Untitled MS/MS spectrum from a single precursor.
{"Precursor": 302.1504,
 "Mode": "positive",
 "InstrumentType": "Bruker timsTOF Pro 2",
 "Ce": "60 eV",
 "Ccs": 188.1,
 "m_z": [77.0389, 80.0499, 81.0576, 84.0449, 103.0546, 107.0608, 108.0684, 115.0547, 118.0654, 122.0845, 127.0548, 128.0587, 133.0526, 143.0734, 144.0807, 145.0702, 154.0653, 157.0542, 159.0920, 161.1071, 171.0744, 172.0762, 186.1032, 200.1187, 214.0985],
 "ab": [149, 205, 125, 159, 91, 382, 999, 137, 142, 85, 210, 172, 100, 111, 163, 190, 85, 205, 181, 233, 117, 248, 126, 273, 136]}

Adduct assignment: [M+H]+
Formula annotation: C16H19N3O3
Q: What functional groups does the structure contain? amide, alcohol, benzene ring, pyrimidine
Structure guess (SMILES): Cc1nc(C)cc(C(=O)Nc2cc(C)cc(OCCO)c2)n1
